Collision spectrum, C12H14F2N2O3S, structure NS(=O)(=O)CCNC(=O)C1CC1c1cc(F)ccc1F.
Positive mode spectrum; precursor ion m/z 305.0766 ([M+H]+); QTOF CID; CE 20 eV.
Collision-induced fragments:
mass=125.038, height=5 [C2H9N2O2S+]
mass=153.052, height=9 [C9H7F2+]
mass=181.047, height=100 [C10H7F2O+]
mass=224.088, height=3 [C12H12F2NO+]
mass=288.050, height=20 [C12H12F2NO3S+]
mass=305.076, height=5 [C12H15F2N2O3S+]
Ion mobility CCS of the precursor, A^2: 165.8
